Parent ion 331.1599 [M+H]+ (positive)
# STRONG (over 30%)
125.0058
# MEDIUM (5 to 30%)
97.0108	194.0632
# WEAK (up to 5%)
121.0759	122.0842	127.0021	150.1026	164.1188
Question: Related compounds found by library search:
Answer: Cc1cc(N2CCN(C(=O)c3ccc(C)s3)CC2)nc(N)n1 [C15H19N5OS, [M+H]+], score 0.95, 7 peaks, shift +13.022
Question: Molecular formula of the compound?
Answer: C17H22N4OS
Question: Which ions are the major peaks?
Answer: 194.0632 C10H12NOS+; 164.1188 C9H14N3+; 125.0058 C6H5OS+; 97.0108 C5H5S+
Question: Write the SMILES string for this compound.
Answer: Cc1ccc(C(=O)N2CCN(c3cc(C)nc(CC)n3)CC2)s1
Question: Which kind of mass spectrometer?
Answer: Bruker timsTOF Pro 2
Question: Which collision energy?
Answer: 60 eV
Question: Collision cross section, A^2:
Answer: 180.9
